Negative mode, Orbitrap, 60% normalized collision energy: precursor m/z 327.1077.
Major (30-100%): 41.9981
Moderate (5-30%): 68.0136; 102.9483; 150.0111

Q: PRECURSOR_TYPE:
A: [M-H]-
Q: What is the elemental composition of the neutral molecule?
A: C14H15F3N4O2
